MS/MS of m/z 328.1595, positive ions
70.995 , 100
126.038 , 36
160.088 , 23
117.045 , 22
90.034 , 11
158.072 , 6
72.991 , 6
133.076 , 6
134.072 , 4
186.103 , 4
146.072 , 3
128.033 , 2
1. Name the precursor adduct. [M+H]+
2. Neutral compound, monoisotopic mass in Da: 327.1518
3. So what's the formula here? C17H21N5S
4. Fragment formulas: 186.103 C11H12N3+, 160.088 C9H10N3+, 158.072 C9H8N3+, 134.072 C7H8N3+, 133.076 C8H9N2+, 126.038 C6H8NS+, 117.045 C7H5N2+, 90.034 C6H4N+
5. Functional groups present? tertiary amine, nitrile, pyridine, piperazine, thiazole
6. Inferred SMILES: CCc1nc(CN2CCN(c3cc(C#N)cc(C)n3)CC2)cs1
7. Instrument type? Bruker timsTOF Pro 2
8. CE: 60 eV
9. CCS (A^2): 187.7
